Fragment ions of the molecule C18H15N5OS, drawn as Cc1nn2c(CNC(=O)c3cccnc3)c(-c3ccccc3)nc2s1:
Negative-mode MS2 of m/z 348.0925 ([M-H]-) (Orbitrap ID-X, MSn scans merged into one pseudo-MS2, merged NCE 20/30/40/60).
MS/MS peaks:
short (≤ 5 %): 97.994,174.026
medium (5–30 %): 41.998 [CNO-],71.991,133.012,143.061,148.023,159.044,164.005,185.047,209.039,210.047,280.055,307.066
tall (> 30 %): 57.975,175.033,214.044 [C11H8N3S-],348.092 [C18H14N5OS-]
